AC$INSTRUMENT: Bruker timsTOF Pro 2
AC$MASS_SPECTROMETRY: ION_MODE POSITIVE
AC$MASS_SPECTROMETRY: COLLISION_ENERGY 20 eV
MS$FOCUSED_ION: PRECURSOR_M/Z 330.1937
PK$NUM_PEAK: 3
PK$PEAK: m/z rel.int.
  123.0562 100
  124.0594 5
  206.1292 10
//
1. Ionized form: [M+H]+
2. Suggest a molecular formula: C17H23N5O2
3. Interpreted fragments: 206.1292 C11H16N3O+, 123.0562 C6H7N2O+
4. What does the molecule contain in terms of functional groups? amide, piperidine, pyrazole
5. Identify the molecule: 2-(5-cyclobutyl-1,3,4-oxadiazol-2-yl)-1-(1,5-dimethyl-1H-pyrazole-4-carbonyl)piperidine
6. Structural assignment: O=C(c1cnn(C)c1C)N1CCCCC1c1nnc(C2CCC2)o1
